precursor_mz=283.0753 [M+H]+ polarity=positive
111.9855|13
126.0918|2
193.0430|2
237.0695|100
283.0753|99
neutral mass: 282.0674
formula: C12H14N2O4S
neutral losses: CH2O2 (formic acid (or H2O + CO)) to 237.0695
smiles: O=C(c1cscn1)N1CC2COCCC2(C(=O)O)C1
instrument: Bruker timsTOF Pro 2
collision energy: 20 eV
ccs: 159.5
